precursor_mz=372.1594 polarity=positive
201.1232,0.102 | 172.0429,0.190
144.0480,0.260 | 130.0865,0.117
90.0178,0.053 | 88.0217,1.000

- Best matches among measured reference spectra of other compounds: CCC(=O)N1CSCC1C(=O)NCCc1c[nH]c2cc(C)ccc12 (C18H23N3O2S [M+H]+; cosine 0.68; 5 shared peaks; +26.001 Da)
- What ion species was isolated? [M+H]+
- Theoretical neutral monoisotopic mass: 371.1515
- Formula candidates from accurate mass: C16H22F5NO3 (+0.4 ppm), C16H25N3O5S (+1.7 ppm), C10H23F5N5O2P (+3.2 ppm), C14H27FNO7P (+3.3 ppm), C10H23F2N9S2 (+9.5 ppm); 77 CHNOPSFCl formulas within 10 ppm
- Give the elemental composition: C16H25N3O5S
- MS2 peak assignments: 172.0429 C7H10NO2S+, 144.0480 C6H10NOS+, 88.0217 C3H6NS+
- Translate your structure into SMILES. CCC(=O)N1CSCC1C(=O)N(C)CC(=O)N1CCCC(C(=O)O)C1
- MS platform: Bruker timsTOF Pro 2
- CE: 40 eV
- CCS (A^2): 183.5
